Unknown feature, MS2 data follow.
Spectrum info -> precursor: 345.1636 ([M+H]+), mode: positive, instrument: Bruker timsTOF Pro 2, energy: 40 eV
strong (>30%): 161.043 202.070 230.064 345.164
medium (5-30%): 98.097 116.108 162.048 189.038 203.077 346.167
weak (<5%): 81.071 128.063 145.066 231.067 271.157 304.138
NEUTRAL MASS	344.1558
PRECURSOR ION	C19H25N2O2S+
FRAGMENTS	230.064 C13H12NOS+; 203.077 C12H13NS+; 202.070 C12H12NS+; 116.108 C6H14NO+; 98.097 C6H12N+; 81.071 C6H9+
FORMULA	C19H24N2O2S
RDBE	9
GROUPS	amide, alcohol, benzene ring, pyrrolidine, thiazole
SMILES	n1c(C)sc(CC(=O)N2CC(O)C(CC)C2)c1-c1ccc(C)cc1
